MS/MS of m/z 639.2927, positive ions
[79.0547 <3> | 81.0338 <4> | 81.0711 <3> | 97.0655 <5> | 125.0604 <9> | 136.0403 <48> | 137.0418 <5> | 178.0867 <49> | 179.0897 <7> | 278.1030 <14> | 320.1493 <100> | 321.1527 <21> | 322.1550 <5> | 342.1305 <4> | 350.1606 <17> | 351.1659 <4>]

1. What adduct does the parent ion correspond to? [2M+H]+
2. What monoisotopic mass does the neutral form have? 319.1420
3. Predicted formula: C17H21NO5
4. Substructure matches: carboxylic acid, amide, benzene ring
5. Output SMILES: c1c(C(=O)O)ccc(OC(C)C)c1NC(=O)C1CC2CCC1O2
6. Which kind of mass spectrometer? Bruker timsTOF Pro 2
7. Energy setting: stepped 20/40/60 eV
8. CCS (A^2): 252.1
